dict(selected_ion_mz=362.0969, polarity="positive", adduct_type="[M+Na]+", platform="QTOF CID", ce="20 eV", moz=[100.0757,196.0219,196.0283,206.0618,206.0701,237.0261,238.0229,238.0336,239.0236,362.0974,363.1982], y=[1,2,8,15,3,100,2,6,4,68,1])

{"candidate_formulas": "C15H21N3O2S2 (+0.5 ppm), C13H23FNO4PS (+2.2 ppm), C13H26NO3PS2 (-4.4 ppm), C20H18FNOS (-4.8 ppm), C15H15F6NO (+5.6 ppm); 72 CHNOPSFCl formulas within 10 ppm", "formula": "C15H21N3O2S2", "smiles": "C1CCC(c2nc(CS(=O)Cc3nc(C(C)C)no3)cs2)C1", "name": "5-{[(2-cyclopentyl-1,3-thiazol-4-yl)methanesulfinyl]methyl}-3-(propan-2-yl)-1,2,4-oxadiazole"}
